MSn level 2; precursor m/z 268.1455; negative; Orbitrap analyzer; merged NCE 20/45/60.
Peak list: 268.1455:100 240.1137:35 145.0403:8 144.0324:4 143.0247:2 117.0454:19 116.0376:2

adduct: [M-H]-
neutral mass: 269.1528
precursor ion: C16H18N3O-
fragments: 240.1137 C14H14N3O-, 145.0403 C8H5N2O-, 144.0324 C8H4N2O-, 117.0454 C7H5N2-
neutral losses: C2H4 (ethylene) to 240.1137
formula: C16H19N3O
rdbe: 9
groups: amide, pyridine, pyrrolidine
smiles: O=C(c1c[nH]c2cccnc12)N1CCCC1C1CCC1
